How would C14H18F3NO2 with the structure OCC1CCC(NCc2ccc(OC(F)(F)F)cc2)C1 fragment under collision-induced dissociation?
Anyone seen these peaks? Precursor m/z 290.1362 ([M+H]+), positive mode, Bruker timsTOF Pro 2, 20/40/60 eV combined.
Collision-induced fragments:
68.9953 [7.0] CF3+, 83.0297 [2.9], 109.0452 [16.5], 175.0370 [100.0] C8H6F3O+, 290.1368 [36.1] C14H19F3NO2+
